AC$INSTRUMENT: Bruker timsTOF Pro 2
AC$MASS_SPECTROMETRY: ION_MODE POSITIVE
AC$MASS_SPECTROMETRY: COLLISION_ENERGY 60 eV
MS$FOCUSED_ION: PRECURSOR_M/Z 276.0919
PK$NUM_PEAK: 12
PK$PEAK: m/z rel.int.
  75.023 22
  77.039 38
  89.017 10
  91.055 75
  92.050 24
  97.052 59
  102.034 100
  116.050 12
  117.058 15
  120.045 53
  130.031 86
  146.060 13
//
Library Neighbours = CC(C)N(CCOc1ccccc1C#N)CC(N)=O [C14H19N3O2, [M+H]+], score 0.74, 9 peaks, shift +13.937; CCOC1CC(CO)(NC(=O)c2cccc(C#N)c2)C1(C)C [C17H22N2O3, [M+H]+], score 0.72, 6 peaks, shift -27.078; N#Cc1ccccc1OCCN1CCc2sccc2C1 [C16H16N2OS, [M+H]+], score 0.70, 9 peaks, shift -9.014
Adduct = [M+H]+
Neutral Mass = 275.0841
Formula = C12H13N5OS
Fragments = 102.034 C7H4N+; 97.052 C3H5N4+; 91.055 C7H7+
Smiles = Cn1c(N)nnc1SCCOc1ccccc1C#N
Name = 2-{2-[(5-amino-4-methyl-4H-1,2,4-triazol-3-yl)sulfanyl]ethoxy}benzonitrile
